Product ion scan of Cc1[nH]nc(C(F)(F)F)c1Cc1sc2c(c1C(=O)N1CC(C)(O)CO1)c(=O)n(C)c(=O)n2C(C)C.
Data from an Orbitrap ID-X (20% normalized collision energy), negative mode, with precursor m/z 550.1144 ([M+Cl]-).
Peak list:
s (30-100%):
514.1360 [C21H23F3N5O5S-]
m (5-30%):
200.9709, 202.9671
w (0-5%):
137.0269, 484.1283 [C20H21F3N5O4S-]
